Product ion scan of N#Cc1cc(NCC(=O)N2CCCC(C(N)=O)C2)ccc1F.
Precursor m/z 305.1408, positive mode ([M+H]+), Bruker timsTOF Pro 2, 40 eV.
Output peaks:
mass	84.0814	94.0655	100.0760	112.0762	129.1027	149.0515	152.0713
RA	31	9	8	37	19	100	17
CCS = 171.6
